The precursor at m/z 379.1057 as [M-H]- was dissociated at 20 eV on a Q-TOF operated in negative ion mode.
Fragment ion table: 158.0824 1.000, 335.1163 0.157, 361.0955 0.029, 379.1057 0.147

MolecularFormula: C18H21ClN2O5. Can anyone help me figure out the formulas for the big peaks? 335.1163 C17H20ClN2O3-; 158.0824 C7H12NO3-. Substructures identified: carboxylic acid, amide, lactam, benzene ring, aryl chloride. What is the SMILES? O=C(O)CN(C(=O)C1CCN(c2ccc(Cl)cc2)C1=O)C1CCOCC1.
